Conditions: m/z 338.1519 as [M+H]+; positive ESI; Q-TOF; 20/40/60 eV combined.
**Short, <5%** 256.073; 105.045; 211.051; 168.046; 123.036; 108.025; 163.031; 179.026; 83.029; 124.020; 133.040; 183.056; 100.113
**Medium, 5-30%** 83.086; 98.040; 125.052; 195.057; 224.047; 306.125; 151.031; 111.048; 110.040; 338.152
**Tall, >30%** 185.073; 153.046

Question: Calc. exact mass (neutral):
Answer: 337.1438
Question: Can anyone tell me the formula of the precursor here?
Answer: C16H21FN3O4+
Question: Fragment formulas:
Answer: 306.125 C15H17FN3O3+, 224.047 C9H7FN3O3+, 195.057 C9H8FN2O2+, 185.073 C8H10FN2O2+, 153.046 C7H6FN2O+, 151.031 C7H4FN2O+, 125.052 C6H6FN2+, 83.086 C6H11+
Question: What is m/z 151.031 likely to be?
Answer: C7H4FN2O+
Question: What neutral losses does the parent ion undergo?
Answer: CH4O (methanol) to 306.125
Question: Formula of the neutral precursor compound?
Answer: C16H20FN3O4
Question: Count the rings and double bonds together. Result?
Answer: 8
Question: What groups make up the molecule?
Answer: amide; methoxy; carbamate; benzene ring; aryl fluoride
Question: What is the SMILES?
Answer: COC(=O)Nc1cc(NC(=O)C(=O)NCC2CCCC2)ccc1F
